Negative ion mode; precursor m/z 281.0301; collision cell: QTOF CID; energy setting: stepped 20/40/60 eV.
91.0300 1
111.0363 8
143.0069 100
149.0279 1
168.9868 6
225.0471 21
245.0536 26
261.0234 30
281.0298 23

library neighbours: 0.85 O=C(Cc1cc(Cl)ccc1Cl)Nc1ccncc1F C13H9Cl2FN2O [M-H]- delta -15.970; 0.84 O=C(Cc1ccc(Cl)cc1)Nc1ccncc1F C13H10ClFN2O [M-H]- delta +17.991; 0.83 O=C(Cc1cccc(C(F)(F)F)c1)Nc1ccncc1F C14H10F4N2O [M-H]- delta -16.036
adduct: [M-H]-
formula: C13H9ClF2N2O
precursor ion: C13H8ClF2N2O-
fragments: 261.0234 C13H7ClFN2O-; 245.0536 C13H7F2N2O-; 225.0471 C13H6FN2O-; 143.0069 C7H5ClF-; 111.0363 C5H4FN2-
smiles: O=C(Cc1ccc(F)cc1Cl)Nc1ccncc1F
name: 2-(2-chloro-4-fluorophenyl)-N-(3-fluoropyridin-4-yl)acetamide
